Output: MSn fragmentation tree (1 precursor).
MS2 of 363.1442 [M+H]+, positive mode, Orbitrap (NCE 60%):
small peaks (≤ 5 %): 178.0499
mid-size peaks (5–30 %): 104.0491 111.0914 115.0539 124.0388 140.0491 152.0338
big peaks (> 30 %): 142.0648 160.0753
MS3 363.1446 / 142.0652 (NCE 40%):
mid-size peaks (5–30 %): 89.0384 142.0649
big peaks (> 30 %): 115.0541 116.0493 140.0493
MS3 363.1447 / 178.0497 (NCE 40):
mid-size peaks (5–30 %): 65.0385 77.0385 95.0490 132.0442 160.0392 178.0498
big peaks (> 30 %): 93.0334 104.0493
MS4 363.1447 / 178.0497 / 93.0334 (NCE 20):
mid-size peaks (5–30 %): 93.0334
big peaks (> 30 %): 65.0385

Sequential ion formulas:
C20H19N4O3+, minus C10H11N3O3 gives C10H8N+
Formula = C20H18N4O3
Smiles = Cc1cc2ccccc2nc1C(=O)N1CC2CC1C2c1ocnc1C(N)=O
